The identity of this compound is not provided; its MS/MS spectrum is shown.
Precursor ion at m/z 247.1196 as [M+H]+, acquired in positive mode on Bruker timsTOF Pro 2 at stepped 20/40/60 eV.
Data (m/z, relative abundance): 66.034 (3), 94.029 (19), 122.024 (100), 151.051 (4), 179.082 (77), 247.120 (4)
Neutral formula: C12H14N4O2
Which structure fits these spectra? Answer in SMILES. N(CCCn1ccnc1)C(=O)c1ccc(O)nc1
